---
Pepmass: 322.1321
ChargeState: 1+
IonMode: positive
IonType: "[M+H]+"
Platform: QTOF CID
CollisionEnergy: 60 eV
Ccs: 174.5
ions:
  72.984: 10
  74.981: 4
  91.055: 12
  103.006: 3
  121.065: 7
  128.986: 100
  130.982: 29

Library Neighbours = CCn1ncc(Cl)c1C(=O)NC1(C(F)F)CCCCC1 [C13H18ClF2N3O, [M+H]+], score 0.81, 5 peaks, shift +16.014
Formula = C16H20ClN3O2
Fragments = 128.986 C4H2ClN2O+, 103.006 C3H4ClN2+, 91.055 C7H7+
Groups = amide; methoxy; benzene ring; pyrazole; aryl chloride
Smiles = CCn1ncc(Cl)c1C(=O)NC(C)(C)c1ccccc1OC
